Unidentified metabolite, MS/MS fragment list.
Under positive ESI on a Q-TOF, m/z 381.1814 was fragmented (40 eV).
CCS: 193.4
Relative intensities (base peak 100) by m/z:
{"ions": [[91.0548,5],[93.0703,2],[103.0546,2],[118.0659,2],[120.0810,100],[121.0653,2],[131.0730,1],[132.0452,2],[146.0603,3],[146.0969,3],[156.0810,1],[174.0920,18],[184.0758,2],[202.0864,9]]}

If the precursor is [M+H]+, then M = 381.1814 - 1.0073 = 380.1741 Da.
The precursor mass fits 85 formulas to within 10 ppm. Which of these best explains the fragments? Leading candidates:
C15H24N8O2S -0.4 ppm, 100%
C22H24N2O4 +1.4 ppm, 100%
C19H25FN2O5 -1.6 ppm, 100%
C17H25ClN6O2 +3.6 ppm, 100%
Coverage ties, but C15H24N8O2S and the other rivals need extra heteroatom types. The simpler C22H24N2O4 is right (+1.4 ppm; RDBE 12).
What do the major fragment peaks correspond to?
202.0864 C12H12NO2+, loss of C10H13NO2
174.0920 C11H12NO+, loss of C11H13NO3
146.0969 C10H12N+, loss of C12H13NO4
120.0810 C8H10N+, loss of C14H15NO4; phenylalanine immonium
91.0548 C7H7+, loss of C15H18N2O4; benzyl/tropylium
Confirmed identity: methyl 2-{[1-(4-methylphenyl)-5-oxopyrrolidin-3-yl]formamido}-3-phenylpropanoate, C22H24N2O4, COC(=O)C(Cc1ccccc1)NC(=O)C1CC(=O)N(c2ccc(C)cc2)C1
